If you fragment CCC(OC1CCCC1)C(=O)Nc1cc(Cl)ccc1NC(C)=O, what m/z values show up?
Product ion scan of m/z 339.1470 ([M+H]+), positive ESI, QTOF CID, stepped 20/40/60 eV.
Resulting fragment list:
99.0005|2
107.0612|3 <C6H7N2+>
108.0689|15
109.1019|5 <C8H13+>
126.0109|10 <C6H5ClN+>
127.1125|4 <C8H15O+>
143.0377|100 <C6H8ClN2+>
167.0380|8 <C8H8ClN2+>
183.0686|4 <C9H12ClN2+>
185.0485|41 <C8H10ClN2O+>
193.0536|7 <C10H10ClN2+>
225.0800|7 <C11H14ClN2O+>
229.0745|34 <C10H14ClN2O2+>
271.0852|3 <C12H16ClN2O3+>
297.1370|6 <C15H22ClN2O2+>
CCS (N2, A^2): 263.6
